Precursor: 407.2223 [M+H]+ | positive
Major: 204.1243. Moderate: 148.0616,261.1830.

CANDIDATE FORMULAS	C19H30N6O2S (-0.2 ppm), C18H35ClN4O2S (-4.7 ppm), C27H31FS (+4.9 ppm); 41 CHNOPSFCl formulas within 5 ppm
FORMULA	C19H30N6O2S
FRAGMENTS	261.1830 C13H21N6+; 204.1243 C10H14N5+; 148.0616 C6H6N5+
SMILES	CN(C1CN(c2ccc3nnc(C(C)(C)C)n3n2)C1)S(=O)(=O)C1CCCCC1
INSTRUMENT	Orbitrap ID-X
COLLISION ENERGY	NCE 60
